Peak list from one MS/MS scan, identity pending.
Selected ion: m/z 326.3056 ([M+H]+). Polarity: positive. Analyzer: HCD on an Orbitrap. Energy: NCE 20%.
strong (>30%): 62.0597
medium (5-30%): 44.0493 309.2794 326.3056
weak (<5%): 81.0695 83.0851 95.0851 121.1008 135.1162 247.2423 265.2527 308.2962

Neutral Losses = H3N (ammonia) to 309.2794
Formula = C20H39NO2
Smiles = CCCCCCCCC=CCCCCCCCC(=O)NCCO
Name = n-oleoylethanolamine
